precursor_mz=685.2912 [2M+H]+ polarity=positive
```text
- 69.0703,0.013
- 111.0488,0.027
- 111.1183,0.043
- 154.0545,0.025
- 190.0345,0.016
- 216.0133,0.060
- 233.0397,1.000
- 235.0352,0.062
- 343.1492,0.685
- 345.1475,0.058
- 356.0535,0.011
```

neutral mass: 342.1413
formula: C16H23FN2O3S
smiles: CC1(NC(=O)c2ccc(F)c(NS(C)(=O)=O)c2)CCCCCC1
instrument: Bruker timsTOF Pro 2
collision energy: stepped 20/40/60 eV
ccs: 249.8
